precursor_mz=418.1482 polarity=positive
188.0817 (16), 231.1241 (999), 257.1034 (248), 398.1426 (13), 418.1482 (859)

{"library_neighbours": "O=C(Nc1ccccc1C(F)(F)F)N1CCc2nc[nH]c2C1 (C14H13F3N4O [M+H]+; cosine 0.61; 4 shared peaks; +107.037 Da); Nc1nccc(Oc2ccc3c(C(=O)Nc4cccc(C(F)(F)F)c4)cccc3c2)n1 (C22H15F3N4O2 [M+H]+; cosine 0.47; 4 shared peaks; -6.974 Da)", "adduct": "[M+H]+", "candidate_formulas": "C20H18F3N5O2 (-0.8 ppm), C15H28ClNO10 (+1.8 ppm), C16H30Cl2FN3O2S (-2.5 ppm), C24H26Cl2FN (-4.1 ppm); 77 CHNOPSFCl formulas within 5 ppm", "formula": "C20H18F3N5O2", "fragments": "257.1034 C13H13N4O2+; 231.1241 C12H15N4O+", "smiles": "O=C(Nc1ccc(C(F)(F)F)cc1)N1CCN(c2ccc(-c3ccco3)nn2)CC1", "instrument": "Orbitrap ID-X", "collision_energy": "NCE 20%"}
